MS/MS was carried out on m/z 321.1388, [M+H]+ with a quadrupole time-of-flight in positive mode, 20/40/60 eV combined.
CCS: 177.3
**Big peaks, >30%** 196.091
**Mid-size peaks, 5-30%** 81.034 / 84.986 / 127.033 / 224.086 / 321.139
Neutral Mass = 320.1307
Formula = C15H20N4O2S
Precursor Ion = C15H21N4O2S+
Fragments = 196.091 C9H14N3S+; 127.033 C5H7N2S+; 81.034 C5H5O+
Rdbe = 8
Smiles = CC(C)c1nnc(N2CCCC2C(=O)NCc2ccco2)s1
Name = N-[(furan-2-yl)methyl]-1-[5-(propan-2-yl)-1,3,4-thiadiazol-2-yl]pyrrolidine-2-carboxamide
